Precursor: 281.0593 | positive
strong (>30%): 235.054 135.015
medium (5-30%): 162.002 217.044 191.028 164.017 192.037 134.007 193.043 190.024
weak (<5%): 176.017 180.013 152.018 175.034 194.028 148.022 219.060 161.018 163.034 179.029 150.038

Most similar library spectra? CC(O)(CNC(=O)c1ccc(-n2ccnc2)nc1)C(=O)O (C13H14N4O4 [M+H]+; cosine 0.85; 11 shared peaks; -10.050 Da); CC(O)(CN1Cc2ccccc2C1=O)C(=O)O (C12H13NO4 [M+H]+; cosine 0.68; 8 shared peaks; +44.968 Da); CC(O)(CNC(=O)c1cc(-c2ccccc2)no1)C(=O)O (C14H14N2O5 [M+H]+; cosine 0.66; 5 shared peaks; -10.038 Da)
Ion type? [M+H]+
Formulas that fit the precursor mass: C12H12N2O4S (+0.9 ppm), C12H9F5O2 (-0.9 ppm), C10H14FO6P (+2.9 ppm), C13H13O5P (+7.0 ppm), C6H14F2N2O6S (-7.3 ppm); 51 CHNOPSFCl formulas within 10 ppm
What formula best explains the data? C12H12N2O4S
Moieties: carboxylic acid; amide; alcohol; pyridine; thiophene
Top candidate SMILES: CC(O)(CNC(=O)c1cnc2ccsc2c1)C(=O)O
Instrument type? Bruker timsTOF Pro 2
Which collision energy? 40 eV
Collision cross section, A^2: 165.3
